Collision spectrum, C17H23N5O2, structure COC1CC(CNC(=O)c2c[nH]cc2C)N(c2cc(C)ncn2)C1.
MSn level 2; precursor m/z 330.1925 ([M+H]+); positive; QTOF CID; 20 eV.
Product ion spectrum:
strong (over 30%): 223.156 [C11H19N4O+]; 330.193 [C17H24N5O2+]
medium (5 to 30%): 108.045 [C6H6NO+]; 206.130 [C11H16N3O+]
CCS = 179.4
